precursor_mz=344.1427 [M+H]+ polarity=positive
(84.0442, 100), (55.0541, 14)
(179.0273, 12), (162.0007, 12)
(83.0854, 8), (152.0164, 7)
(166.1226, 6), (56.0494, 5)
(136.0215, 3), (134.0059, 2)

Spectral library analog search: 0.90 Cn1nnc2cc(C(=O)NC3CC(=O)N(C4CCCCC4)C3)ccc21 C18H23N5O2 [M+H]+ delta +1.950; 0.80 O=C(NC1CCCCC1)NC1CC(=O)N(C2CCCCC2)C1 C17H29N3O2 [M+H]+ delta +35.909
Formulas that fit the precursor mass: C18H21N3O2S (-0.1 ppm), C10H23ClFN7OS (-0.9 ppm), C12H27Cl2N5S (-2.9 ppm), C11H24ClFN5O2P (+4.1 ppm); 30 CHNOPSFCl formulas within 5 ppm
Formula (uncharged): C18H21N3O2S
Determine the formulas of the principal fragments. 179.0273 C8H7N2OS+, 166.1226 C10H16NO+, 162.0007 C8H4NOS+, 136.0215 C7H6NS+, 84.0442 C4H6NO+, 83.0854 C6H11+, 56.0494 C3H6N+, 55.0541 C4H7+
Proposed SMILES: O=C(NC1CC(=O)N(C2CCCCC2)C1)c1cnc2ccsc2c1
MS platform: Orbitrap ID-X
CE: NCE 60
